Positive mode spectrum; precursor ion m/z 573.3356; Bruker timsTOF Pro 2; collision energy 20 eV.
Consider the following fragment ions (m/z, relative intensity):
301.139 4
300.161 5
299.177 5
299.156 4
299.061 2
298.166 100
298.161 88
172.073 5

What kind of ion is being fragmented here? [2M+Na]+. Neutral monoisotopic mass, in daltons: 275.1746. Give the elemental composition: C14H21N5O. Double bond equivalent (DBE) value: 7. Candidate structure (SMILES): CCc1nn(C)c2[nH]nc(NC(=O)C3CCCCC3)c12.
